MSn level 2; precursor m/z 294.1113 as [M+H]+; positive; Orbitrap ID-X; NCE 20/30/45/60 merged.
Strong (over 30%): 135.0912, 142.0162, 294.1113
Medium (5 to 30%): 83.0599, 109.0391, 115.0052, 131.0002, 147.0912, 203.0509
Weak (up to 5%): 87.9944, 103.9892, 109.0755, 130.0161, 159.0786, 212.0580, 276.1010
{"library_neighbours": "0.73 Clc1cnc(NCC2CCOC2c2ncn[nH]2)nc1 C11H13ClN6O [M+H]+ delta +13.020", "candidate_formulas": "C13H15F4NO2 (+0.5 ppm), C12H16N5O2P (-0.5 ppm), C13H24ClNS2 (+0.5 ppm), C13H16ClN5O (-1.1 ppm); 19 CHNOPSFCl formulas within 5 ppm", "formula": "C13H16ClN5O", "precursor_ion": "C13H17ClN5O+", "rdbe": "8", "smiles": "Cn1nccc1C1(O)CCN(c2ncncc2Cl)CC1"}
